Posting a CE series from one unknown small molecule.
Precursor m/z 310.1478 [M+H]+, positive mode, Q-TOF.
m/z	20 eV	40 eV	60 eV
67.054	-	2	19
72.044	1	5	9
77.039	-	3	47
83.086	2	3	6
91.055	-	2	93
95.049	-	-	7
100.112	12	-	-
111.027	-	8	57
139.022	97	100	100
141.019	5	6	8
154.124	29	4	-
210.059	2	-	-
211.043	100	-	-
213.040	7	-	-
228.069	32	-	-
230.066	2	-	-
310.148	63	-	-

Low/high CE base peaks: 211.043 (C10H11O3S+) / 139.022 (C7H7OS+).
FRAGMENTS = 228.069 C10H14NO3S+; 211.043 C10H11O3S+; 154.124 C9H16NO+; 139.022 C7H7OS+; 111.027 C6H7S+; 100.112 C6H14N+; 91.055 C7H7+; 77.039 C6H5+
FORMULA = C16H23NO3S
SMILES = C1CCCC(NC(=O)CCS(=O)(=O)c2ccc(C)cc2)C1
